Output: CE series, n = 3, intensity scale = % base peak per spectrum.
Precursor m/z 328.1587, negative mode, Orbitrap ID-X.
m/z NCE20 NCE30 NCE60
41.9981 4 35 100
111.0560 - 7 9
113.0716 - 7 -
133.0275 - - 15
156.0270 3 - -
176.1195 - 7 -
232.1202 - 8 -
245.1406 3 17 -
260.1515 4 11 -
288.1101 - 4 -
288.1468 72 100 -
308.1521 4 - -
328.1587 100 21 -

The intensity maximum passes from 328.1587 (C14H20F2N5O2-) at low energy to 41.9981 (CNO-) at high energy.
Question: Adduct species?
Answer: [M-H]-
Question: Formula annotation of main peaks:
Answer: 288.1468 C14H18N5O2-; 260.1515 C13H18N5O-; 245.1406 C13H17N4O-; 41.9981 CNO-
Question: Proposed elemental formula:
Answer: C14H21F2N5O2
Question: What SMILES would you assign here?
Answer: CC(C)Cn1ncc(NC(=O)N2CCNC(=O)C2C)c1C(F)F
